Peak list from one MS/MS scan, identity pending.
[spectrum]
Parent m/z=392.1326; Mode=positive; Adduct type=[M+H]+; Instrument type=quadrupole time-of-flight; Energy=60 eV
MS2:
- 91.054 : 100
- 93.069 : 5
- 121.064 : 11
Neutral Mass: 391.1256
Precursor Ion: C18H17F3N5O2+
Fragments: 121.064 C8H9O+, 93.069 C7H9+, 91.054 C7H7+
Diagnostic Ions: 91.054 = benzyl/tropylium
Formula: C18H16F3N5O2
Rdbe: 12
Groups: amide; methoxy; benzene ring; trifluoromethyl
Smiles: COc1ccccc1CNC(=O)Cn1nnc(-c2cccc(C(F)(F)F)c2)n1
